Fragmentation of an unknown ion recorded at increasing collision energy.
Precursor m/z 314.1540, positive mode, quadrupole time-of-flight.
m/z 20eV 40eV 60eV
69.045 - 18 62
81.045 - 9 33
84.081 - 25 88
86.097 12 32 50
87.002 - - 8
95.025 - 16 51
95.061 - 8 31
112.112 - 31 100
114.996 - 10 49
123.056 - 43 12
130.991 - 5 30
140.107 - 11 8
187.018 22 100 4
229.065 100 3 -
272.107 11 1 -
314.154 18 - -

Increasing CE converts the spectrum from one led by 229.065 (C9H13N2O3S+) to one led by 112.112 (C7H14N+).
{"adduct": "[M+H]+", "fragments": "272.107 C11H18N3O3S+; 229.065 C9H13N2O3S+; 140.107 C8H14NO+; 130.991 C3H3N2O2S+; 114.996 C3H3N2OS+; 112.112 C7H14N+; 95.061 C5H7N2+; 86.097 C5H12N+", "formula": "C14H23N3O3S", "smiles": "CC(C)n1ccnc1S(=O)(=O)C(C)C(=O)N1CCCCC1", "name": "1-(piperidin-1-yl)-2-{[1-(propan-2-yl)-1H-imidazol-2-yl]sulfonyl}propan-1-one"}
